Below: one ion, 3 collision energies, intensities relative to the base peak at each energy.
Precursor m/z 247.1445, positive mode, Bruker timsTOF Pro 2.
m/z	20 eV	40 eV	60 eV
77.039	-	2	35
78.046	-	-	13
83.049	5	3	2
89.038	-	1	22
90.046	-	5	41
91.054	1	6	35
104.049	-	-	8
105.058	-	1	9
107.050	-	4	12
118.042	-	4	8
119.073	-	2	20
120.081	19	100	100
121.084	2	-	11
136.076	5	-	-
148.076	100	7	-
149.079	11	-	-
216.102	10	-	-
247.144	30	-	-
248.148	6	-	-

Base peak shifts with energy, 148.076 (C9H10NO+) first, then 120.081 (C8H10N+) at the top of the ramp.
Q: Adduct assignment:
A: [M+H]+
Q: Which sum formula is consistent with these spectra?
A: C14H18N2O2
Q: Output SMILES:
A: CNC(=O)c1ccc(CNC(=O)C2CC2C)cc1
